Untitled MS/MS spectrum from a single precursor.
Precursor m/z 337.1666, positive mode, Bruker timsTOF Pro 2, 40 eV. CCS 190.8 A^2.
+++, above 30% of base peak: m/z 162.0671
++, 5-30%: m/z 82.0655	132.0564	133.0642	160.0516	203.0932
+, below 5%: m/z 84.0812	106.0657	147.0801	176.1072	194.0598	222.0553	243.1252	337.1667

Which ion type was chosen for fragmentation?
[M+H]+
Which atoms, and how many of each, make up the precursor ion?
C19H21N4O2+
Write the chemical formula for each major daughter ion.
203.0932 C10H11N4O+; 162.0671 C8H8N3O+; 160.0516 C8H6N3O+; 133.0642 C9H9O+; 132.0564 C7H6N3+
Calculated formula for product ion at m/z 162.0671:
C8H8N3O+
Which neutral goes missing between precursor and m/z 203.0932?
C9H10O
What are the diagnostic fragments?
84.0812 = tetrahydropyridinium (piperidine type)
Formula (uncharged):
C19H20N4O2
Structure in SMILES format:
c1ccc(OC2CCN(C(=O)c3cnc4n[nH]c(C)c4c3)CC2)cc1
Assigned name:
1-{3-methyl-2H-pyrazolo[3,4-b]pyridine-5-carbonyl}-4-phenoxypiperidine
